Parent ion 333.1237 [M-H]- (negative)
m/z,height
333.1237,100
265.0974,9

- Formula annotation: C20H18N2O3
- Formula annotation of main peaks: 265.0974 C16H13N2O2-
- What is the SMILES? Cc1cc(C)cc(NC(=O)c2ccc(NC(=O)c3ccco3)cc2)c1
- MS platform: Orbitrap ID-X
- Collision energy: 20% (normalized)
